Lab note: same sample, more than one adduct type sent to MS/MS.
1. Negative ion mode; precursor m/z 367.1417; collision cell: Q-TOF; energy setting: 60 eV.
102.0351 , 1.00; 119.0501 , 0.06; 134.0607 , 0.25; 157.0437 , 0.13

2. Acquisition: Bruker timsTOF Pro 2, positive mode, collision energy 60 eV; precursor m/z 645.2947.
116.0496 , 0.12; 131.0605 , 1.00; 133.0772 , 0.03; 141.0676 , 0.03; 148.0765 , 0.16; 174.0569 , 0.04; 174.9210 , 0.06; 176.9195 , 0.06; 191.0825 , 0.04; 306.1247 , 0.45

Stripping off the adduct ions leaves 322.1435 from 367.1417 as [M+HCOO]-; 322.1437 from 645.2947 as [2M+H]+.
Formula	C18H18N4O2
Fragments	from the [M+HCOO]- precursor, 134.0607 C8H8NO-; 119.0501 C8H7O-; 102.0351 C7H4N-
Smiles	N#Cc1ccc(CNC(=O)NCCc2cccc(C(N)=O)c2)cc1
